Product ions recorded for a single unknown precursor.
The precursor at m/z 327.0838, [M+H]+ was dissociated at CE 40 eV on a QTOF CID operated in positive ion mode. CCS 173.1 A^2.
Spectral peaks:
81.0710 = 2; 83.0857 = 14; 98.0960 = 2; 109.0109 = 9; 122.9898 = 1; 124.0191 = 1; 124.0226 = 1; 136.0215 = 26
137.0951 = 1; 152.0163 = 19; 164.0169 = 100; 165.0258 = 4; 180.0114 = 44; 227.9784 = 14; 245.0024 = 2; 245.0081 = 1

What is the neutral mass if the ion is [M+H]+? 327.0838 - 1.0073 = 326.0765 Da.
We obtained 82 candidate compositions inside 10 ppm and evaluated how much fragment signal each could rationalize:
C12H12F2N6OS +1.2 ppm, 93%
C14H18N2O3S2 +2.0 ppm, 98%
C9H13F3N6O2S -2.3 ppm, 98%
Equal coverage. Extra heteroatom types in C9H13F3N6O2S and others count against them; C14H18N2O3S2 stands (+2.0 ppm, RDBE 7).
Here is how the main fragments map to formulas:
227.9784 C8H6NO3S2+, loss of C6H13N
165.0258 C8H7NOS+, loss of C6H12NO2S
164.0169 C8H6NOS+, loss of C6H13NO2S
152.0163 C7H6NOS+, loss of C7H13NO2S
136.0215 C7H6NS+, loss of C7H13NO3S
83.0857 C6H11+, loss of C8H8N2O3S2
Correct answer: Cn1c(=O)sc2cc(S(=O)(=O)N3CCCC3(C)C)ccc21 with formula C14H18N2O3S2
